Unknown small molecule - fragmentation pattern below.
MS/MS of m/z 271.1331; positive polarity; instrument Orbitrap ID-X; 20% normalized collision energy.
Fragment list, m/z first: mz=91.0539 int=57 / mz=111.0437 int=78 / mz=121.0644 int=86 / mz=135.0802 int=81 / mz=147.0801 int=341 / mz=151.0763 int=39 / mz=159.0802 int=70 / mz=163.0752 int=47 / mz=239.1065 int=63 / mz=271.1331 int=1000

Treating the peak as [M+H]+ leaves a neutral of 271.1331 - 1.0073 = 270.1258 Da.
Searched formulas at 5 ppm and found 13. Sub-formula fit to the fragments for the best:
C17H18O3 +0.8 ppm, 95%
C7H16F2N6O3 +2.3 ppm, 84%
C14H19FO4 -3.4 ppm, 85%
C11H19N4O2P +4.7 ppm, 88%
Looks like C17H18O3 is the answer: fragments fit, +0.8 ppm, RDBE 9.
Which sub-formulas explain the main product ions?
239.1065 C16H15O2+, loss of methanol (CH4O)
147.0801 C10H11O+, loss of C7H8O2
135.0802 C9H11O+, loss of C8H8O2
121.0644 C8H9O+, loss of C9H10O2
91.0539 C7H7+, loss of C10H12O3; benzyl/tropylium
Substructure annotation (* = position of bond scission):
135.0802 *C=Cc1ccc(OC)cc1
121.0644 *C=Cc1ccc(O*)cc1
NPClassifier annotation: Shikimates and Phenylpropanoids / Stilbenoids
Everything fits COc1ccc(C=Cc2cc(OC)cc(OC)c2)cc1, a C17H18O3 molecule.
